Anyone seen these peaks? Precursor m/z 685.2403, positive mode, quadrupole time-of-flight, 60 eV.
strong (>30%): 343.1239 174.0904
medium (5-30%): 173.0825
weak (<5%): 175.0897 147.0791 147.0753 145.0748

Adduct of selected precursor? [2M+H]+
Neutral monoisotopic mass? 342.1150
Formula: C17H18N4O2S
SMILES: Cc1ccc(C)c(S(=O)(=O)Nc2cccc(-c3ncn(C)n3)c2)c1
